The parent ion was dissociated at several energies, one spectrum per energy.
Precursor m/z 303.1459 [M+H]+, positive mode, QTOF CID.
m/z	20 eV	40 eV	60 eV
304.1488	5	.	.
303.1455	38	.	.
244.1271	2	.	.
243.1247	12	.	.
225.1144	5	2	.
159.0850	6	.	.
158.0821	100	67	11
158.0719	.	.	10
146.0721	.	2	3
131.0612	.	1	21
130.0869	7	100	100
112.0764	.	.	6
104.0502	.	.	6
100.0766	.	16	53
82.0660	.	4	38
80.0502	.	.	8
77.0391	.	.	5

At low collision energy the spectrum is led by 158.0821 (C7H12NO3+); at high energy, 130.0869 (C6H12NO2+) takes over.
{"fragments": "243.1247 C13H15N4O+; 158.0821 C7H12NO3+; 130.0869 C6H12NO2+; 100.0766 C5H10NO+; 82.0660 C5H8N+", "formula": "C15H18N4O3", "smiles": "COC(=O)C1CC(O)CN1Cc1ncnn1-c1ccccc1", "name": "methyl (2S,4R)-4-hydroxy-1-[(1-phenyl-1H-1,2,4-triazol-5-yl)methyl]pyrrolidine-2-carboxylate"}
